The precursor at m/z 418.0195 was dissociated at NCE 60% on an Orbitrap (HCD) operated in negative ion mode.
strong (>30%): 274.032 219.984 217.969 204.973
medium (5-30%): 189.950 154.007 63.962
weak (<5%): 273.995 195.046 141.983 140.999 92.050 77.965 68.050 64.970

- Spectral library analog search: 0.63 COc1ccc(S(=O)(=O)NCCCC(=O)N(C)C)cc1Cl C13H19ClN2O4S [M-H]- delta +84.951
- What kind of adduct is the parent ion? [M-H]-
- Enter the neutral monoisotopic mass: 419.0264
- What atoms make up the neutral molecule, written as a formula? C16H18ClNO6S2
- Double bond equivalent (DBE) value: 8
- SMILES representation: COc1ccc(S(=O)(=O)N2CCC(S(=O)(=O)Cc3ccco3)C2)cc1Cl
- Identify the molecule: 1-((3-chloro-4-methoxyphenyl)sulfonyl)-3-((furan-2-ylmethyl)sulfonyl)pyrrolidine
